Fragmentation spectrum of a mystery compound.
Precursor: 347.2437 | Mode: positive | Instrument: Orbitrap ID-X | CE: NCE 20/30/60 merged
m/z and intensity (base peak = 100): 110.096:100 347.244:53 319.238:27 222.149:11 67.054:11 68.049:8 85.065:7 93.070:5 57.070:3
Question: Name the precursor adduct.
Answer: [M+H]+
Question: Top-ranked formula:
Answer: C19H30N4O2
Question: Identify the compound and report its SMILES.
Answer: O1CCC(C(=O)N2C3CCC2CC(n2cc(C(C)(C)C)nn2)C3)CC1
